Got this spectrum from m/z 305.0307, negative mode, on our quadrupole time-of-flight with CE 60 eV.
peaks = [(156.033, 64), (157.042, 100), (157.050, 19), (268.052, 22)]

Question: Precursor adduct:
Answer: [M-H]-
Question: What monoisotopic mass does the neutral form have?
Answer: 306.0371
Question: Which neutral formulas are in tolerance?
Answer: C7H16ClFN4O2S2 (-2.4 ppm), C15H9ClF2N2O (+2.7 ppm), C12H7FN4O5 (-6.8 ppm), C8H6ClF3N8 (+7.8 ppm), C9H12FN4O3PS (+9.2 ppm); 77 CHNOPSFCl formulas within 10 ppm
Question: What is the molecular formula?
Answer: C15H9ClF2N2O
Question: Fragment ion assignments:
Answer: 157.042 C9H5N2O-
Question: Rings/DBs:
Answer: 11
Question: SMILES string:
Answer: N#CCc1ccccc1NC(=O)c1cc(F)c(F)cc1Cl
